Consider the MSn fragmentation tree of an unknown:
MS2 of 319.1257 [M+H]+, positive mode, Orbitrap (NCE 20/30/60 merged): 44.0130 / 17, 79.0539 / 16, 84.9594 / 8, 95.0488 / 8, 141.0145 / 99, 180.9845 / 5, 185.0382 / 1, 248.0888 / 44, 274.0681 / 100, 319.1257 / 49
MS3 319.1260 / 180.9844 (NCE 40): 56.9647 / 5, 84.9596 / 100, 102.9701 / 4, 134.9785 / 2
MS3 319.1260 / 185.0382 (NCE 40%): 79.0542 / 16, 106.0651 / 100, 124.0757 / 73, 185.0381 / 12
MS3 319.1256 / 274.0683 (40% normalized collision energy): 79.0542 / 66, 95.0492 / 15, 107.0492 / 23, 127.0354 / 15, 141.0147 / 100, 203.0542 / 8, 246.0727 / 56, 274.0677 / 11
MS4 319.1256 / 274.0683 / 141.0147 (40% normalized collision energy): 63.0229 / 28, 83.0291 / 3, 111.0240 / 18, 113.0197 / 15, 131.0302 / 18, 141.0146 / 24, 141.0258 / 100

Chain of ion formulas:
C17H17F2N2O2+, minus C2H7N gives C15H10F2NO2+, minus C8H7NO gives C7H3F2O+
Q: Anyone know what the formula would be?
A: C17H16F2N2O2
Q: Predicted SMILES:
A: CCNC(=O)c1ccc(C)c(NC(=O)c2cccc(F)c2F)c1
